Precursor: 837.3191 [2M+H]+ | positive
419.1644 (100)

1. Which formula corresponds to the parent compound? C21H26N2O5S
2. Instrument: Bruker timsTOF Pro 2
3. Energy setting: 20 eV
4. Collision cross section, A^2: 280.1
